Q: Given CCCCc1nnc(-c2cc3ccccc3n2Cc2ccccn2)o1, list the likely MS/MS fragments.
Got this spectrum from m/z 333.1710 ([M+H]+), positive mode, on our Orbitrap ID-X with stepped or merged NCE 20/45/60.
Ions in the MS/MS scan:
65.0385 7
92.0494 10
93.0572 20
110.0600 24
130.0525 5
144.0444 7
158.0475 15
195.0917 2
199.0741 3
206.0839 6
207.0918 10
222.1027 9
235.0866 11
250.0975 7
333.1713 100
